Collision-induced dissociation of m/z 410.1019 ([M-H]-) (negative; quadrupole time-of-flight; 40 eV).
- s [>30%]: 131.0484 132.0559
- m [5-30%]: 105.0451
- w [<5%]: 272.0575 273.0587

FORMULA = C20H18ClN5O3
SMILES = O=C(O)c1n[nH]c2ccc(NCc3ccc(OCCn4ccnc4)c(Cl)c3)cc12
NAME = 5-[({3-chloro-4-[2-(1H-imidazol-1-yl)ethoxy]phenyl}methyl)amino]-1H-indazole-3-carboxylic acid
